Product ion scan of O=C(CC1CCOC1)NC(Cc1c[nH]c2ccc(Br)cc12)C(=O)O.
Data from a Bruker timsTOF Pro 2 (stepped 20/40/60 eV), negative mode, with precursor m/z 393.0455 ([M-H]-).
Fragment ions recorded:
74.025 9 C2H4NO2-, 78.920 26 Br-, 128.072 3 C6H10NO2-, 142.088 5 C7H12NO2-, 168.065 2 C8H10NO3-, 186.077 13 C8H12NO4-, 193.961 21 C8H5BrN-, 219.976 4 C10H7BrN-, 280.993 37 C11H10BrN2O2-, 349.056 8 C16H18BrN2O2-, 393.046 100 C17H18BrN2O4-
